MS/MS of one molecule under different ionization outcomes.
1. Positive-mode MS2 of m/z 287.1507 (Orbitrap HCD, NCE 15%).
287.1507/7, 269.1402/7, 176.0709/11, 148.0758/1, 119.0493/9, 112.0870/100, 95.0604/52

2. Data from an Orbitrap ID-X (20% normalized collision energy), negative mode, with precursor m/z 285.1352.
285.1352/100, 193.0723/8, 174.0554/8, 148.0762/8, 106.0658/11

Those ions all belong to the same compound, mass 286.1434 from 287.1507 as [M+H]+; 286.1425 from 285.1352 as [M-H]-.
Predicted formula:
C15H18N4O2
Fragmentation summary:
from the [M+H]+ precursor, 269.1402 C15H17N4O+; 176.0709 C10H10NO2+; 119.0493 C8H7O+; 112.0870 C5H10N3+; 95.0604 C5H7N2+
Give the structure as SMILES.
Cc1ccc(C(=O)NCC(=O)NCc2ccn(C)n2)cc1
